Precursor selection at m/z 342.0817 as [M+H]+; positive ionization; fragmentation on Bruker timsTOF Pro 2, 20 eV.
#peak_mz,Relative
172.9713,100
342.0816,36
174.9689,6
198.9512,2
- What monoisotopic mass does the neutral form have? 341.0739
- What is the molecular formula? C14H20BrN3O2
- Proposed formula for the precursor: C14H21BrN3O2+
- Top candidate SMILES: CC1(C)CC(NC(=O)Nc2ccncc2Br)C(C)(C)O1
